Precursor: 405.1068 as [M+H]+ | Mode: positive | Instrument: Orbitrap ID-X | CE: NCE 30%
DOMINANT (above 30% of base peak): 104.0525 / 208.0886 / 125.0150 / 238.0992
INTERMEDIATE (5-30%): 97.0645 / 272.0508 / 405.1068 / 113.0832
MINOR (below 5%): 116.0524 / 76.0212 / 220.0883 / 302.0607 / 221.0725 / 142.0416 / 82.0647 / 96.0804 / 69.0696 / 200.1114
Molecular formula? C17H25ClN2O3S2. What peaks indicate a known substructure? 125.0150 = chlorobenzyl. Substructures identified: tertiary amine, sulfonamide, thioether, benzene ring, aryl chloride. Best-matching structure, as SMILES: O=S(=O)(Cc1ccccc1Cl)NCC1(N2CCSCC2)CCOCC1.
